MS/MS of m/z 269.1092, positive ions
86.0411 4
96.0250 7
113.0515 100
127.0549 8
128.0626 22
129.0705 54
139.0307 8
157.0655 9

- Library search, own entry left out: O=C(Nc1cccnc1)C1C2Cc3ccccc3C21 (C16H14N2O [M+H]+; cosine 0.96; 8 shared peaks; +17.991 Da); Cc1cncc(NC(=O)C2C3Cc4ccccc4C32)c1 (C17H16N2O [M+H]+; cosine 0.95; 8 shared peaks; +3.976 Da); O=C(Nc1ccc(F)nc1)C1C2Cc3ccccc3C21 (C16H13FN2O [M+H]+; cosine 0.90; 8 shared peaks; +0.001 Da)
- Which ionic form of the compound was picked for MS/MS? [M+H]+
- Exact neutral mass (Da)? 268.1012
- Possible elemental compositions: C13H14F2N2O2 (-1.5 ppm), C10H21ClN2O2S (+2.6 ppm), C16H13FN2O (+2.7 ppm), C11H22ClO3P (+9.0 ppm), C11H16N4O2S (+9.4 ppm); 24 CHNOPSFCl formulas within 10 ppm
- Which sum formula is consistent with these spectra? C16H13FN2O
- What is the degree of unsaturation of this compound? 11
- Known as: N-(5-fluoropyridin-3-yl)-1H,1aH,6H,6aH-cyclopropa[a]indene-1-carboxamide
- Structure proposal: O=C(Nc1cncc(F)c1)C1C2Cc3ccccc3C21
- Which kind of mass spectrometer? Bruker timsTOF Pro 2
- Which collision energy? 40 eV
- CCS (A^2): 171.0
